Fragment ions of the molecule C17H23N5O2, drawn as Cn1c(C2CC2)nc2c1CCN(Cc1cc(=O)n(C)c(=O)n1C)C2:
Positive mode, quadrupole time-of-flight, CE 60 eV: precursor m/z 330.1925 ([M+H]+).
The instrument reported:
94.0655 6
133.0767 37
134.0845 32
147.0924 32
149.1081 100
161.1086 8
Collision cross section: 180.1
